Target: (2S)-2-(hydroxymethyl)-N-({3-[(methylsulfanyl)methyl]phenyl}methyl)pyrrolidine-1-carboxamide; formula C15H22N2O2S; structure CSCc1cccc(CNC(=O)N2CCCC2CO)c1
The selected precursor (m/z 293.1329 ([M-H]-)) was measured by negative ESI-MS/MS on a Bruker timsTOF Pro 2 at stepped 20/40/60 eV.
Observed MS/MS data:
M/Z          abundance %  ion
--------------------------------------
98.061       6            C5H8NO-
100.077      10           C5H10NO-
144.046      100          C9H6NO-
164.054      15           C9H10NS-
177.025      19           C9H7NOS-
192.048      37           C10H10NOS-
278.109      9            C14H18N2O2S-
293.133      87           C15H21N2O2S-
CCS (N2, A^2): 173.4
